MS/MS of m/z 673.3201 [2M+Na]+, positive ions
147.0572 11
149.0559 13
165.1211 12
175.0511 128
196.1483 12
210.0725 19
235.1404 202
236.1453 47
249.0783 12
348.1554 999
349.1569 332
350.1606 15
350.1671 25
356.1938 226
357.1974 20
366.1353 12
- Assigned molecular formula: C16H19N7O
- Annotate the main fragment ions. 348.1554 C16H19N7NaO+
- RDB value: 11
- What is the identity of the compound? 7-tert-butyl-N-methyl-N-[(pyrazin-2-yl)methyl]-[1,2,4]triazolo[1,5-a]pyrimidine-5-carboxamide
- Propose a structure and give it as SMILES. c1c(C(=O)N(C)Cc2cnccn2)nc2ncnn2c1C(C)(C)C
- Which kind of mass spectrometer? Bruker timsTOF Pro 2
- Energy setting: 60 eV
- CCS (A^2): 255.1
